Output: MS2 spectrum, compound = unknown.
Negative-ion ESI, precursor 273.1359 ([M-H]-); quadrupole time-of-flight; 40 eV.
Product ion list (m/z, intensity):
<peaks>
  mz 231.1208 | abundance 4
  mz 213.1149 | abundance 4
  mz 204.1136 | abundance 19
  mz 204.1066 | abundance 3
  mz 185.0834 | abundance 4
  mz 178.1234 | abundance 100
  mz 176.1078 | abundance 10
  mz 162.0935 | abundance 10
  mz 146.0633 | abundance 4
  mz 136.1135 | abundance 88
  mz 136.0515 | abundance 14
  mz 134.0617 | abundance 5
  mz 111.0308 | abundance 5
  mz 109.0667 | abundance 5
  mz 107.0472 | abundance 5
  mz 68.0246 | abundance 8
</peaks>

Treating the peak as [M-H]- leaves a neutral of 273.1359 + 1.0073 = 274.1432 Da.
Note: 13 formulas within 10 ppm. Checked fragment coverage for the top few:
C14H18N4O2 +0.7 ppm, 94%
C11H19FN4O3 -3.4 ppm, 91%
C9H19ClN8 +3.9 ppm, 86%
C12H17F3N4 +9.6 ppm, 86%
Most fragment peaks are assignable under C14H18N4O2, so it is kept (+0.7 ppm, RDBE 8).
Key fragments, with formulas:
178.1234 C11H16NO-, loss of C3HN3O
176.1078 C11H14NO-, loss of C3H3N3O
162.0935 C10H12NO-, loss of C4H5N3O
136.1135 C9H14N-, loss of C5H3N3O2
136.0515 C6H6N3O-, loss of C8H11NO
109.0667 C7H9O-, loss of C7H8N4O
68.0246 C2H2N3-, loss of C12H15NO2
Record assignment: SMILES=c1[nH]nnc1C(=O)N1CCC(C)CC1c1ccc(C)o1; formula=C14H18N4O2
